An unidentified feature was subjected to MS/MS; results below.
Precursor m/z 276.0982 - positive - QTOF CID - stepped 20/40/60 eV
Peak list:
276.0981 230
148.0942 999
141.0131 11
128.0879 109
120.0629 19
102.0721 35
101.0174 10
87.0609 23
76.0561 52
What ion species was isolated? [M+H]+. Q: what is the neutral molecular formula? C11H15F2N3OS. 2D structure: CC1CN(CC(=O)Nc2nccs2)CCC1(F)F.
